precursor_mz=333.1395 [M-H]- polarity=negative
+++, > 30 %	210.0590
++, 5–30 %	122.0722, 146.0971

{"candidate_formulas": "C10H21F3N4O5 (+1.1 ppm), C16H22N4O2S (+1.3 ppm), C14H24FN2O4P (+3.0 ppm), C17H23N2O3P (+6.4 ppm); 53 CHNOPSFCl formulas within 10 ppm", "formula": "C16H22N4O2S", "fragments": "210.0590 C10H12NO2S-; 122.0722 C6H8N3-", "smiles": "N(C(C)(C)c1n[nH]c(C)n1)S(=O)(=O)c1ccc2c(c1)CCCC2", "instrument": "Bruker timsTOF Pro 2", "collision_energy": "40 eV", "ccs": "180.2"}
